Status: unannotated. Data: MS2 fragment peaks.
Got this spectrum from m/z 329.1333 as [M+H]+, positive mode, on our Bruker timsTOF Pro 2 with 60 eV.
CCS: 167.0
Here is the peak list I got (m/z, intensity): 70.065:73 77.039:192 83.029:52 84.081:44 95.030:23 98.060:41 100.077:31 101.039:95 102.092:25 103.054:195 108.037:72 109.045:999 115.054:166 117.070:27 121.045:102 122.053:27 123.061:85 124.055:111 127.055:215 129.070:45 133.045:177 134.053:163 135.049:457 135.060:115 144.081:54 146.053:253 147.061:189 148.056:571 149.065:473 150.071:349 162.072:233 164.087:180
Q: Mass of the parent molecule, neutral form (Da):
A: 328.1257
Q: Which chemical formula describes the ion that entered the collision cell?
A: C15H22FN2O3S+
Q: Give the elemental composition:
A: C15H21FN2O3S
Q: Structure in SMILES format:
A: CC1CN(S(=O)(=O)N2CCc3ccc(F)cc3C2C)CCO1
Q: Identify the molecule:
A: 7-fluoro-1-methyl-2-[(2-methylmorpholin-4-yl)sulfonyl]-1,2,3,4-tetrahydroisoquinoline
